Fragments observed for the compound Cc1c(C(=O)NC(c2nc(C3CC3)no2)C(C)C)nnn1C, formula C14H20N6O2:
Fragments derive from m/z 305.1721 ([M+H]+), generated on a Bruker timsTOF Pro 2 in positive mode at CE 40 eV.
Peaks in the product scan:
68.0502 10 C4H6N+
83.0609 13 C4H7N2+
96.0450 10 C5H6NO+
97.0766 8 C5H9N2+
108.0813 9
124.0510 100 C5H6N3O+
152.0948 12
195.1244 10 C9H15N4O+
Collision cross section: 173.4
